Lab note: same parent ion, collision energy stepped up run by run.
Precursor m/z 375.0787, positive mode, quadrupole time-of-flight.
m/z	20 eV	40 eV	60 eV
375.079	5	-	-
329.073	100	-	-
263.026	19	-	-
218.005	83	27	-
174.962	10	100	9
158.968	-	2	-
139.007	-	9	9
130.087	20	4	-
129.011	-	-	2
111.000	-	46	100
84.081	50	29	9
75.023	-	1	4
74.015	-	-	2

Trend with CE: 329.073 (C14H18ClN2O3S+) dominant early, 111.000 (C6H4Cl+) dominant late.
1. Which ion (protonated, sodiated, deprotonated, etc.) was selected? [M+H]+
2. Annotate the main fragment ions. 329.073 C14H18ClN2O3S+, 263.026 C9H12ClN2O3S+, 218.005 C8H9ClNO2S+, 174.962 C6H4ClO2S+, 130.087 C6H12NO2+, 111.000 C6H4Cl+, 84.081 C5H10N+
3. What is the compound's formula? C15H19ClN2O5S
4. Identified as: 2-[2-(4-chlorobenzenesulfonamido)propanamido]hex-5-enoic acid
5. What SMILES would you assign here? C(C=C)CC(NC(=O)C(C)NS(=O)(=O)c1ccc(Cl)cc1)C(=O)O
